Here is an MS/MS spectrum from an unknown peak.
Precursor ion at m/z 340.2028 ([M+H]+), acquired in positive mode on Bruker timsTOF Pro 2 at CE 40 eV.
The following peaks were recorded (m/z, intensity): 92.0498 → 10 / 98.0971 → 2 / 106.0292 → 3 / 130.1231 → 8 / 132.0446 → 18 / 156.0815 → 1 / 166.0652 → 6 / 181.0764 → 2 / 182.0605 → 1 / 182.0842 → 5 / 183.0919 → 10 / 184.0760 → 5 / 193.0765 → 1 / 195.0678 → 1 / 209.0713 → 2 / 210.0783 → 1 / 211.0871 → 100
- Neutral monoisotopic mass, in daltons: 339.1947
- Name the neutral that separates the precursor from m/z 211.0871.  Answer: C7H15NO
- Candidate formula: C20H25N3O2
- Candidate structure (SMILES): COCC1CCCN(C(=O)c2ccccc2NCc2cccnc2)C1
